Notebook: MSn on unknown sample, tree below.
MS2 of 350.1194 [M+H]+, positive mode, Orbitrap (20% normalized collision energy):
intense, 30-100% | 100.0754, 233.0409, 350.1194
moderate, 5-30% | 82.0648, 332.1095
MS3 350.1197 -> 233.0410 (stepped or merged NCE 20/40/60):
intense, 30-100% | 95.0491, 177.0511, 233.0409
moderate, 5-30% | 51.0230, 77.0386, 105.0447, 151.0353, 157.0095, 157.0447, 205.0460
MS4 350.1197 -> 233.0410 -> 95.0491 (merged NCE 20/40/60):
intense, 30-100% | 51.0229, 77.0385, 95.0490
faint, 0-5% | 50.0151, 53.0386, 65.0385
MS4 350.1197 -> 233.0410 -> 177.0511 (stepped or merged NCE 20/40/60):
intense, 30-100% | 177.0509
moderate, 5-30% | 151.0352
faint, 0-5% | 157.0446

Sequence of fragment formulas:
C18H18F2NO4+ -(C5H11NO2)-> C13H7F2O2+ -(C7F2O)-> C6H7O+
C18H18F2NO4+ -(C5H11NO2)-> C13H7F2O2+ -(C2O2)-> C11H7F2+
Best-fit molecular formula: C18H17F2NO4. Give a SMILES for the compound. O=C(c1cc(F)c(Oc2ccccc2)c(F)c1)N1CC(O)CC1CO.
